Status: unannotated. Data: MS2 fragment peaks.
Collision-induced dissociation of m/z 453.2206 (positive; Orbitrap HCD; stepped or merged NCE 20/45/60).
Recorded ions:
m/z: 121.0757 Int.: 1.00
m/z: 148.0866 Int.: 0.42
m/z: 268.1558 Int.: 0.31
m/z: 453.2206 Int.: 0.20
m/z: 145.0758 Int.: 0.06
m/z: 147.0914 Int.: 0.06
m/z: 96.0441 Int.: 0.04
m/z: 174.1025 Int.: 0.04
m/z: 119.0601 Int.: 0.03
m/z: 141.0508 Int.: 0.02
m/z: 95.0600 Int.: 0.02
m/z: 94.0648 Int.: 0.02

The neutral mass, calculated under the [M+H]+ assumption, is 453.2206 - 1.0073 = 452.2133 Da.
For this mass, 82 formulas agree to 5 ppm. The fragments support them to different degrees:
C18H28N8O6 +0.3 ppm, 100%
C24H26F2N6O -0.6 ppm, 100%
C19H32N8OS2 -1.6 ppm, 99%
C21H33ClN6OS +1.8 ppm, 99%
C20H33N6O2PS +2.2 ppm, 99%
Peak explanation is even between C24H26F2N6O and C18H28N8O6. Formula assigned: C24H26F2N6O (-0.6 ppm, RDBE 14).
With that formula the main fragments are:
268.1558 C15H18N5+, loss of C9H9F2NO
174.1025 C10H12N3+, loss of C14H15F2N3O
148.0866 C8H10N3+, loss of C16H17F2N3O
147.0914 C9H11N2+, loss of C15H16F2N4O
145.0758 C9H9N2+, loss of C15H18F2N4O
121.0757 C7H9N2+, loss of C17H18F2N4O
96.0441 C5H6NO+, loss of C19H21F2N5
Bond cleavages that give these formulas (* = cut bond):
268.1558 *C(C)c1cncc(N2CCN(c3ccccn3)CC2)n1
147.0914 *CCN(CC*)c1ccccn1
145.0758 *CCN(CC*)c1ccccn1
96.0441 *CCC(=O)NC(*)C
Record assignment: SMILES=CC(NC(=O)CCc1ccc(F)c(F)c1)c1cncc(N2CCN(c3ccccn3)CC2)n1; formula=C24H26F2N6O
